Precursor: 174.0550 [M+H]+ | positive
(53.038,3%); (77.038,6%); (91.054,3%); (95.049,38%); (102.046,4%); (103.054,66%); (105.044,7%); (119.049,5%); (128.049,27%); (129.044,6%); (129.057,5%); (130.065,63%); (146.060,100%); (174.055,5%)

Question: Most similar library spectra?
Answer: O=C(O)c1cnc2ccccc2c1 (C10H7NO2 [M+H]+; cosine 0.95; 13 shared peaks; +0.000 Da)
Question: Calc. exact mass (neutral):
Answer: 173.0477
Question: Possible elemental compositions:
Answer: C10H7NO2 (+0.3 ppm)
Question: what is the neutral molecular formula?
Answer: C10H7NO2
Question: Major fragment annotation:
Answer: 146.060 C9H8NO+, 130.065 C9H8N+, 128.049 C9H6N+
Question: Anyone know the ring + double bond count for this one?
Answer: 8
Question: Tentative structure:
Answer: O=C(O)c1cncc2ccccc12
Question: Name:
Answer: Isoquinoline-4-carboxylic acid
Question: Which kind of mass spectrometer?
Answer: Orbitrap ID-X
Question: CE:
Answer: NCE 60
